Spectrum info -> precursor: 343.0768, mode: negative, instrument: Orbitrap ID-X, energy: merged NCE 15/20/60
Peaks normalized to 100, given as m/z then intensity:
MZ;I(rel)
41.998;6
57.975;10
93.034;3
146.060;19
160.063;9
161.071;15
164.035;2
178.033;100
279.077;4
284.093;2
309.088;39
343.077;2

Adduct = [M-H]-
Precursor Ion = C17H15N2O4S-
Formula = C17H16N2O4S
Rdbe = 11
Name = N-[(2-hydroxy-3,5-dimethylphenyl)carbamothioyl]-1,3-benzodioxole-5-carboxamide
Smiles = Cc1cc(C)c(O)c(NC(=S)NC(=O)c2ccc3c(c2)OCO3)c1
